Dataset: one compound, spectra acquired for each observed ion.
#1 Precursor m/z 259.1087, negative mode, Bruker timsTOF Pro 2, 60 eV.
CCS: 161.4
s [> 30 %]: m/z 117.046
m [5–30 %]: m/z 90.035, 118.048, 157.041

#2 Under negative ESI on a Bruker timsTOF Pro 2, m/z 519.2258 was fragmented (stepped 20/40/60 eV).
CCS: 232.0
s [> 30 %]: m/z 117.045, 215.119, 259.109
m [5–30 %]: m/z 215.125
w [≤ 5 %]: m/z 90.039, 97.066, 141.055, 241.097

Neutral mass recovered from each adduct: 260.1160 from 259.1087 as [M-H]-; 260.1165 from 519.2258 as [2M-H]-.
{"formula": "C14H16N2O3", "fragments": "from the [M-H]- precursor, 157.041 C9H5N2O-, 117.046 C7H5N2-, 90.035 C6H4N-", "smiles": "CC(C)(CC(=O)O)CC(=O)Nc1cccc(C#N)c1"}
